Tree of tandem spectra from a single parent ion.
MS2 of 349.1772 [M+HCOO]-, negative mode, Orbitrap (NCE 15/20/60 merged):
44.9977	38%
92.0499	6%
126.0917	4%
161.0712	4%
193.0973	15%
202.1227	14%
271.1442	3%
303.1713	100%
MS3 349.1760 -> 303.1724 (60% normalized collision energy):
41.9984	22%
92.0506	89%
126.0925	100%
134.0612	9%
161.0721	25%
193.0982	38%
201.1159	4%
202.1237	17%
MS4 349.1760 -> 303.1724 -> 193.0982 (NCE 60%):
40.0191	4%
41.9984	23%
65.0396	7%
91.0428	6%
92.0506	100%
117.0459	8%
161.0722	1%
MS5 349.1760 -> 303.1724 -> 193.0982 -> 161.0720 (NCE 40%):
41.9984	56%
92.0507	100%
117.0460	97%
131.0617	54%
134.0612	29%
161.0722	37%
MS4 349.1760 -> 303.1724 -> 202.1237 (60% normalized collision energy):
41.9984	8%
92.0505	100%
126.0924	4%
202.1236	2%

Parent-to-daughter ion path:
C18H25N2O5- -(CH2O2)-> C17H23N2O3- -(C7H10O)-> C10H13N2O2- -(CH4O)-> C9H9N2O-
C18H25N2O5- -(CH2O2)-> C17H23N2O3- -(C4H7NO2)-> C13H16NO-
Formula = C17H24N2O3
Smiles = COCCNC(=O)c1cccc(NC(=O)C2CCCCC2)c1
Name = 3-[(cyclohexylcarbonyl)amino]-N-(2-methoxyethyl)benzamide
